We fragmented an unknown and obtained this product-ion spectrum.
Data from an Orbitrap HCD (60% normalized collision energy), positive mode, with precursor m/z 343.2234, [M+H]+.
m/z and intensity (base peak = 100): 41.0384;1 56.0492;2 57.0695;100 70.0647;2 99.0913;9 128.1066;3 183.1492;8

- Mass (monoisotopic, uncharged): 342.2168
- What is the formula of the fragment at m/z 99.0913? C5H11N2+
- Provide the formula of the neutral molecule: C18H26N6O
- From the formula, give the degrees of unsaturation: 9
- Substructure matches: amide; tertiary amine; benzene ring; piperazine
- Annotation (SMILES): n1nnn(-c2ccc(C)cc2)c1CN1CCN(C(=O)C(C)(C)C)CC1
